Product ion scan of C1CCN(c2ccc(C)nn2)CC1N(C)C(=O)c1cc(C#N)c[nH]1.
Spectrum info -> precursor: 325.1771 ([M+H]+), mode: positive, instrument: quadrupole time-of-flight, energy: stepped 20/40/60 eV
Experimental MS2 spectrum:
207.161:999 176.119:952 325.177:334 122.072:195 148.087:185 134.072:78 95.061:43 110.072:21
